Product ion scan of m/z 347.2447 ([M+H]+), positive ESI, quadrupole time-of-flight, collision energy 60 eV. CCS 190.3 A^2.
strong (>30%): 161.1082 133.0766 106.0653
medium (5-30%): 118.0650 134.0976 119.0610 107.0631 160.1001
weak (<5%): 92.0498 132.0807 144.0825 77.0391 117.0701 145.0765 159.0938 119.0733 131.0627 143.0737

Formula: C19H30N4O2
Groups: amide, alcohol, tertiary amine, aniline nitrogen, pyridine, piperidine, pyrrolidine
Smiles: C1CCN(Cc2ccc(N3CCCC3)nc2)CC1(O)CC(=O)N(C)C
Name: 2-(3-hydroxy-1-{[6-(pyrrolidin-1-yl)pyridin-3-yl]methyl}piperidin-3-yl)-N,N-dimethylacetamide
